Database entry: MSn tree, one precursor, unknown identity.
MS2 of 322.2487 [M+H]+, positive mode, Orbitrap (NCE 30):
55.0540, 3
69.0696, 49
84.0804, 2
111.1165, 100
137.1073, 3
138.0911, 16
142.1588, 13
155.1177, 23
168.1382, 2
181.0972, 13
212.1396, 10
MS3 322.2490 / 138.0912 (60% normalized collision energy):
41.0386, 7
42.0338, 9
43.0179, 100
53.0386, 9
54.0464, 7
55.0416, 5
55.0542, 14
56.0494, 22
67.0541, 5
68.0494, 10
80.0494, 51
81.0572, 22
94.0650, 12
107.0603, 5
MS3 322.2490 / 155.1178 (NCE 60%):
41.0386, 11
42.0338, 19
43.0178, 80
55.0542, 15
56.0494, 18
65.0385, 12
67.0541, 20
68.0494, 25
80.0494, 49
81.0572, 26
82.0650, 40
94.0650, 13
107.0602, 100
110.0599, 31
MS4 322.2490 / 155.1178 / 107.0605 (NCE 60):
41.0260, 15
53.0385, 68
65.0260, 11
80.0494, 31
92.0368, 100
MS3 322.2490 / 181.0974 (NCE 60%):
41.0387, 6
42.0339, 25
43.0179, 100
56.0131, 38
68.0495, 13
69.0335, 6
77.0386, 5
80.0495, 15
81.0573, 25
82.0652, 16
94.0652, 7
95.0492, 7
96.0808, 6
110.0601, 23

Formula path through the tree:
C18H32N3O2+, minus C10H20N2O gives C8H12NO+
C18H32N3O2+, minus C10H17NO gives C8H15N2O+, minus C2H8O gives C6H7N2+
C18H32N3O2+, minus C9H19N gives C9H13N2O2+
Neutral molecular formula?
C18H31N3O2
Write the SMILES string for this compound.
C1(C)(C)CCC(N(C)C(=O)NCC(C)c2c(C)noc2C)CC1
